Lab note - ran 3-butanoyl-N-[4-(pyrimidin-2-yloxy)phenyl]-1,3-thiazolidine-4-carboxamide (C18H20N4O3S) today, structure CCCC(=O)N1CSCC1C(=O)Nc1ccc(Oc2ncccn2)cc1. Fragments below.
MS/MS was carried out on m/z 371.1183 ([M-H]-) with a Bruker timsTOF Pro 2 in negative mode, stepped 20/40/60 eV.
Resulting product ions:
84.9749[5] <C3HOS->; 95.0249[2] <C4H3N2O->; 107.0387[4]; 186.0665[39] <C10H8N3O->; 255.0891[100] <C13H11N4O2->; 272.0499[13] <C13H10N3O2S->; 301.0768[56] <C14H13N4O2S->; 371.1184[28] <C18H19N4O3S->
